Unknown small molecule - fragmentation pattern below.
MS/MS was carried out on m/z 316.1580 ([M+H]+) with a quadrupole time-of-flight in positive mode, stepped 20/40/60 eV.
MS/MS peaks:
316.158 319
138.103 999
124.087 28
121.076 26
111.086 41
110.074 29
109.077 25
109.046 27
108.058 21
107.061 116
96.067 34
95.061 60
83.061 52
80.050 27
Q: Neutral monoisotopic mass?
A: 315.1495
Q: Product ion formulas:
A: 107.061 C6H7N2+, 95.061 C5H7N2+, 83.061 C4H7N2+
Q: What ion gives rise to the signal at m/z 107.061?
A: C6H7N2+
Q: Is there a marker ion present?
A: 109.046 = fluorobenzyl
Q: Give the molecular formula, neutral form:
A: C16H18FN5O
Q: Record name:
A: N-{1-[3-(3-fluoro-4-methylphenyl)-1,2,4-oxadiazol-5-yl]ethyl}-1,5-dimethyl-1H-pyrazol-4-amine
Q: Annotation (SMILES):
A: Cc1ccc(-c2noc(C(C)Nc3cnn(C)c3C)n2)cc1F
